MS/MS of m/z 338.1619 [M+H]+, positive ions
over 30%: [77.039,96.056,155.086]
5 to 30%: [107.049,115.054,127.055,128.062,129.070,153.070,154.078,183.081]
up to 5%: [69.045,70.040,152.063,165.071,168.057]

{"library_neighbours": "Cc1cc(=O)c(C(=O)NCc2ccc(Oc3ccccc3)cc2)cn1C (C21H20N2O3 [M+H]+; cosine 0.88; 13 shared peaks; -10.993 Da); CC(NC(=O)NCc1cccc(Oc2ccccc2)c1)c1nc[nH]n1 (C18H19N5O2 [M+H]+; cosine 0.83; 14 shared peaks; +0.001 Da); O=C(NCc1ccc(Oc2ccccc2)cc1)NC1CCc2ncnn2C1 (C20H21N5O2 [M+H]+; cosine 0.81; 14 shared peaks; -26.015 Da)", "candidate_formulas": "C12H24ClF4N3O (+0.7 ppm), C11H24F4N3O2P (+1.2 ppm), C10H21ClFN9O (+1.4 ppm), C18H19N5O2 (+2.2 ppm), C12H24ClN5O4 (+8.7 ppm); 37 CHNOPSFCl formulas within 10 ppm", "formula": "C18H19N5O2", "rdbe": "12", "smiles": "CC(NC(=O)NCc1ccc(Oc2ccccc2)cc1)c1nc[nH]n1", "name": "1-[(4-phenoxyphenyl)methyl]-3-[1-(1H-1,2,4-triazol-3-yl)ethyl]urea", "instrument": "Bruker timsTOF Pro 2", "collision_energy": "60 eV", "ccs": "185.3"}
